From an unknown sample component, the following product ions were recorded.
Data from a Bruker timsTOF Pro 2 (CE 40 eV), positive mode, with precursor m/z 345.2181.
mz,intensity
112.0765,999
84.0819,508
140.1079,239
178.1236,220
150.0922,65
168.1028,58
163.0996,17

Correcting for [M+H]+, the parent compound comes out at 345.2181 - 1.0073 = 344.2108 Da.
Considering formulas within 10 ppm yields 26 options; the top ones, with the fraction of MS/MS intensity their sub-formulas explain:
C17H29FN2O4 -0.9 ppm, 76%
C20H28N2O3 +2.4 ppm, 76%
C14H29N6O2P +5.4 ppm, 76%
C13H25FN8O2 +6.9 ppm, 76%
C17H32N2O3S -7.4 ppm, 76%
Tie-break: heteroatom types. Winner C20H28N2O3 (+2.4 ppm, RDBE 8); runner-up C17H29FN2O4 needs more element kinds.
Identify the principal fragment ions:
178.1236 C11H16NO+, loss of C9H13NO2
150.0922 C9H12NO+, loss of C11H17NO2
140.1079 C8H14NO+, loss of C12H15NO2
112.0765 C6H10NO+, loss of C14H19NO2
84.0819 C5H10N+, loss of C15H19NO3; tetrahydropyridinium (piperidine type)
Annotation: C1C(C(=O)N2CCCc3c(C)ccc(OC)c32)CCCN1C(=O)CC, C20H28N2O3
Stereochemistry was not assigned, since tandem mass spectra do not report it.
